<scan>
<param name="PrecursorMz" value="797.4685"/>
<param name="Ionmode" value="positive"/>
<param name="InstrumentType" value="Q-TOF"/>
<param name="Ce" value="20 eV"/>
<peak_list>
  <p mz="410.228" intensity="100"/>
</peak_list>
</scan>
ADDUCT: [2M+Na]+
FORMULA: C19H29N7O2
FRAGMENTS: 410.228 C19H29N7NaO2+
